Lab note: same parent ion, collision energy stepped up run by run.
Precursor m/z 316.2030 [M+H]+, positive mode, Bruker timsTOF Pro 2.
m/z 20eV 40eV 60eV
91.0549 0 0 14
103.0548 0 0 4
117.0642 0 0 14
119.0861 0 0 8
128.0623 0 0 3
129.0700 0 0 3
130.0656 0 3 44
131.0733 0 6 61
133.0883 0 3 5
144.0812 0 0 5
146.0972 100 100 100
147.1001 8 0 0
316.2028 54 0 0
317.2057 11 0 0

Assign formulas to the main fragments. 146.0972 C10H12N+; 131.0733 C9H9N+; 130.0656 C9H8N+; 91.0549 C7H7+. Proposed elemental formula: C18H25N3O2. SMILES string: CC(=O)NC1CCCN(C(=O)CN2CCc3cccc(C)c32)C1.
